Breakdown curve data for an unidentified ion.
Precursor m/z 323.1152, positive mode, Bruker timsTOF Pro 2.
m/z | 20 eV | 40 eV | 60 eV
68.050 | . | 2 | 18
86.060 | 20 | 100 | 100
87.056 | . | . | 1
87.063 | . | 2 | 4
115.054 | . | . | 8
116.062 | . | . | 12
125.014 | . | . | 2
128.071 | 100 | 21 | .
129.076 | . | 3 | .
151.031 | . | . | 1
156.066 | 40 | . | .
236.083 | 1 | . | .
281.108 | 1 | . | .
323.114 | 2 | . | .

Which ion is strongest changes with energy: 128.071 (C6H10NO2+) at the low end, 86.060 (C4H8NO+) at the high end.
Which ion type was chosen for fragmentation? [M+H]+
Identify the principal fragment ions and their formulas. 156.066 C7H10NO3+; 128.071 C6H10NO2+; 116.062 C9H8+; 86.060 C4H8NO+; 68.050 C4H6N+
Suggest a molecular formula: C16H19ClN2O3
Structure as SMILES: CC(=O)N1CC(O)CC1C(=O)NC1(c2cccc(Cl)c2)CC1
What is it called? (2R,4R)-1-acetyl-N-[1-(3-chlorophenyl)cyclopropyl]-4-hydroxypyrrolidine-2-carboxamide
